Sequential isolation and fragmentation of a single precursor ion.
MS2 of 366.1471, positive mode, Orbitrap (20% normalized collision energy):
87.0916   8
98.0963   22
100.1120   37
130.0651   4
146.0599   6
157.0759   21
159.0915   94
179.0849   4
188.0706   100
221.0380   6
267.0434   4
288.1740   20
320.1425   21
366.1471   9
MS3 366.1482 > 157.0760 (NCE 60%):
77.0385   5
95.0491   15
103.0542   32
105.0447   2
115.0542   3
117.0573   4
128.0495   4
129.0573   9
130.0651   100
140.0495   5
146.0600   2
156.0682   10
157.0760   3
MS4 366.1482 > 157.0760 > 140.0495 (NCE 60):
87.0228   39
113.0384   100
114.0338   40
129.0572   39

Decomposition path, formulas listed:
C17H24N3O4S+ -(C7H15NO4S)-> C10H9N2+ -(H3N)-> C10H6N+
Question: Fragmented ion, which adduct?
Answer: [M+H]+
Question: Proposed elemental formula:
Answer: C17H23N3O4S
Question: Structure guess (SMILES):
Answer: CC1CCN(S(=O)(=O)NC(Cc2c[nH]c3ccccc23)C(=O)O)CC1
